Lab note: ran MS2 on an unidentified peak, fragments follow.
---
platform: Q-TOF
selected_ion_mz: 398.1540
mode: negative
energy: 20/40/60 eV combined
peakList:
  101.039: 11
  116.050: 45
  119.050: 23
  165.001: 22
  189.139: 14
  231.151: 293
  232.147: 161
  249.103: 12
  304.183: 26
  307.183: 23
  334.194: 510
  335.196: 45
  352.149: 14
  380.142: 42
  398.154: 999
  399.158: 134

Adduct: [M-H]-
Neutral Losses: H2O (water) to 380.142, O2S (sulfur dioxide) to 334.194
Formula: C21H25N3O3S
Smiles: CCN1CCN(c2ccc(C(=O)NC3CS(=O)(=O)c4ccccc43)cc2)CC1
